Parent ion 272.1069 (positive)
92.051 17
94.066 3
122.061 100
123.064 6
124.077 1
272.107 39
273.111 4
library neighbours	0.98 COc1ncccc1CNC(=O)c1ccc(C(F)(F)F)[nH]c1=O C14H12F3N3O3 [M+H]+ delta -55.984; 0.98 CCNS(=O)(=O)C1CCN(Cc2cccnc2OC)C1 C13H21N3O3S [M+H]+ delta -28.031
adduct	[M+H]+
formula	C11H17N3O3S
groups	methoxy, tertiary amine, sulfonamide, pyridine, pyrrolidine
smiles	COc1ncccc1CN1CCC(S(N)(=O)=O)C1
instrument	Bruker timsTOF Pro 2
collision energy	20 eV
ccs	157.4
